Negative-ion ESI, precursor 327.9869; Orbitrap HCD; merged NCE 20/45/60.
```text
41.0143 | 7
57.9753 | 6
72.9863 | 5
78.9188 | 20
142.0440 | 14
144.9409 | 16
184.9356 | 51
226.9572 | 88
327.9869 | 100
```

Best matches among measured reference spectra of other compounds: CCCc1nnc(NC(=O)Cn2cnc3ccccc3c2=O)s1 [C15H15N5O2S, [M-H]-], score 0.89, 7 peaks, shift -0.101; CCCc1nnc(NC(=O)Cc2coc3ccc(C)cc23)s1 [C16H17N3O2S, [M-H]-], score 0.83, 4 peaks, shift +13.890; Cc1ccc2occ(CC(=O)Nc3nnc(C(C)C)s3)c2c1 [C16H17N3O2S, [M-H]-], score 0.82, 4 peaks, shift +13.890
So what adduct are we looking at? [M-H]-
Formula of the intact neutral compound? C10H12BrN5OS
How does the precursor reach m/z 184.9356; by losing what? C5H9N3S
List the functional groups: amide, pyrazole, aryl bromide
Can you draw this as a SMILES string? CC(C)c1nnc(NC(=O)Cn2cc(Br)cn2)s1
